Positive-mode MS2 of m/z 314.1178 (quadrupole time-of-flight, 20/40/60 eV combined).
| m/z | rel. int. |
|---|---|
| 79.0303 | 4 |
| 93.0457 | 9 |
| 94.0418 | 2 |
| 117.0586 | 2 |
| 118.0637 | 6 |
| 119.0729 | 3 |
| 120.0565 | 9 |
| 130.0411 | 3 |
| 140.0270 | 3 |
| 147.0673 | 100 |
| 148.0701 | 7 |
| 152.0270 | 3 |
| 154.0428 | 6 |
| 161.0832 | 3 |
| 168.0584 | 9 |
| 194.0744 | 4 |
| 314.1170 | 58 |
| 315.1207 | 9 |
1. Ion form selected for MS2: [M+H]+
2. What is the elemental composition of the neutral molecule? C16H16ClN5
3. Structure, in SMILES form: N1(c2cccc(Cl)c2)CCN(c2nccnc2C#N)C(C)C1
